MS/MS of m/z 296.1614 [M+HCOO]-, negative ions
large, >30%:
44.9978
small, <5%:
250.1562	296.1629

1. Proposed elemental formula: C13H21N3O2
2. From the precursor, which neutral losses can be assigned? CH2O2 (formic acid from the adduct) to 250.1562
3. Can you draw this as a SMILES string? Cn1cc(C(=O)NCC2(O)CCCCCC2)cn1
4. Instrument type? Orbitrap ID-X
5. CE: NCE 15/20/60 merged
